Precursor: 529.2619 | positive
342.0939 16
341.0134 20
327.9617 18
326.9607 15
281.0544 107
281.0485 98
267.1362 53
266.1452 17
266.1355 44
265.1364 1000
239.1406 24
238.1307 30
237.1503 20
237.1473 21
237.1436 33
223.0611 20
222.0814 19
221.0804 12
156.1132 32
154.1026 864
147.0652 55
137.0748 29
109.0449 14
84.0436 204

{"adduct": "[2M+H]+", "formula": "C14H17FN2O2", "groups": "amide; lactam; benzene ring; aryl fluoride", "name": "N-[3-(3-fluorophenyl)propyl]-5-oxopyrrolidine-2-carboxamide", "smiles": "O=C1CCC(C(=O)NCCCc2cccc(F)c2)N1", "instrument": "Bruker timsTOF Pro 2", "collision_energy": "40 eV", "ccs": "216.3"}
